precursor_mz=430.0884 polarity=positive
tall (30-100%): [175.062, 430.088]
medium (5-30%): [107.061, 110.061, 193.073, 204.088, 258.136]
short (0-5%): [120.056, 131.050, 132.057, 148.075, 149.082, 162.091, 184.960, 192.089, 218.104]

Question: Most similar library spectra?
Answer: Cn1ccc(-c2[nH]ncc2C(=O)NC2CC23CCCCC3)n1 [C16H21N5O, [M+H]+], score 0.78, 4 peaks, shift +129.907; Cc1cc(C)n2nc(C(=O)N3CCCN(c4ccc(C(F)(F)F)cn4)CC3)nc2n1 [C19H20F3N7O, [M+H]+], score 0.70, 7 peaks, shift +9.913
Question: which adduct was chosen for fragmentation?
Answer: [M+H]+
Question: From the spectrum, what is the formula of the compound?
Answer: C19H20BrN5O2
Question: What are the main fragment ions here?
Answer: 258.136 C13H16N5O+, 204.088 C9H10N5O+, 175.062 C8H7N4O+
Question: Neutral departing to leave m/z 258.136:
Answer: C6H5BrO
Question: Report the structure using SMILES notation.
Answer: Cc1cc(C)n2nc(C(=O)N3CCC(Oc4cccc(Br)c4)CC3)nc2n1
Question: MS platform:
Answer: Bruker timsTOF Pro 2
Question: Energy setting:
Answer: stepped 20/40/60 eV
Question: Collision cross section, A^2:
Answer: 197.1
